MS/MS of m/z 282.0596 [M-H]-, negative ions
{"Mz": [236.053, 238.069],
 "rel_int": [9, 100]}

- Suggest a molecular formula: C16H13NO2S
- Propose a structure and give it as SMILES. Cc1ccc(-c2csc(C(=O)O)c2-n2cccc2)cc1
- Instrument: Orbitrap ID-X
- Energy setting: NCE 15%
